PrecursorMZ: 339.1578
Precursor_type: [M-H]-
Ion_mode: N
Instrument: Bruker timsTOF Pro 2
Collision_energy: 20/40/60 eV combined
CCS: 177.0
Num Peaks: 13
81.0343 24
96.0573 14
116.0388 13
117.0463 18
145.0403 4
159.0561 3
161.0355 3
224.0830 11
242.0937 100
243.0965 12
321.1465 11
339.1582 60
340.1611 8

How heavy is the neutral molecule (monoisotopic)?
340.1648
Any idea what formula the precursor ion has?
C17H19N6O2-
Formula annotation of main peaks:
242.0937 C13H12N3O2-; 117.0463 C7H5N2-; 116.0388 C7H4N2-; 96.0573 C4H6N3-; 81.0343 C5H5O-
The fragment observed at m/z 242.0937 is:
C13H12N3O2-
What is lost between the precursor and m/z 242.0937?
C4H7N3
Formula:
C17H20N6O2
Compute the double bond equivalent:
11
Which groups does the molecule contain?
amide; alcohol; benzene ring; piperidine; pyrazole
Write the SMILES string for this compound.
c1nnc(CC2(O)CCCN(C(=O)c3cccc4cn[nH]c34)C2)n1C
